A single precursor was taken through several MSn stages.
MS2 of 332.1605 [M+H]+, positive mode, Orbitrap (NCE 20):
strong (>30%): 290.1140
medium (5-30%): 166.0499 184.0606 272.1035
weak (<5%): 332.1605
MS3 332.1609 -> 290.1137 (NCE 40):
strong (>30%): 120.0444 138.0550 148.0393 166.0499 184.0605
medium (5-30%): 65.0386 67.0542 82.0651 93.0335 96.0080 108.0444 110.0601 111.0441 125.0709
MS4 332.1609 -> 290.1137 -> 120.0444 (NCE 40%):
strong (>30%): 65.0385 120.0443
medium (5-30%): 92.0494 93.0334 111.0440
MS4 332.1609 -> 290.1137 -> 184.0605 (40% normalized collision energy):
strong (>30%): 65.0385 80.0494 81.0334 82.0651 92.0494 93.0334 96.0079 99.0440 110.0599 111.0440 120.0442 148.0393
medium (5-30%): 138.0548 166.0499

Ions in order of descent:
C17H22N3O4+ -(C3H6)-> C14H16N3O4+ -(C7H10N2O3)-> C7H6NO+
Give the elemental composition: C17H21N3O4
Title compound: 5-(oxolan-2-yl)-N-{[2-(propan-2-yloxy)pyridin-4-yl]methyl}-1,3-oxazole-4-carboxamide
What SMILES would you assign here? CC(C)Oc1cc(CNC(=O)c2ncoc2C2CCCO2)ccn1
